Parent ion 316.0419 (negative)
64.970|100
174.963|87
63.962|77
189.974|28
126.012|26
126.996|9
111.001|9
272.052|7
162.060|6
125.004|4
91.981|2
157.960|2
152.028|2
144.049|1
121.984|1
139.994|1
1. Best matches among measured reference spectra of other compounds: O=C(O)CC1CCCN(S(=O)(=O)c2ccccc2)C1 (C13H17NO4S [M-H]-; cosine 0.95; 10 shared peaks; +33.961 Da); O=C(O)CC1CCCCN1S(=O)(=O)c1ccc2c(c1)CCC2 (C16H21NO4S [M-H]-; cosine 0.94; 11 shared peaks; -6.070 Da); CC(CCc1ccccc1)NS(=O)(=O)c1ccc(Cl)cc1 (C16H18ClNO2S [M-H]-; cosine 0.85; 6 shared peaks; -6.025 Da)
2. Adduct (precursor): [M-H]-
3. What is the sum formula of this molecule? C13H16ClNO4S
4. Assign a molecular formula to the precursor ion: C13H15ClNO4S-
5. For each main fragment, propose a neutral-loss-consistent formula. 174.963 C6H4ClO2S-; 64.970 HO2S-; 63.962 O2S-
6. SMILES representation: O=C(O)CC1CCCCN1S(=O)(=O)c1ccc(Cl)cc1
7. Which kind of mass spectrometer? Orbitrap ID-X
8. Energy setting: 60% (normalized)
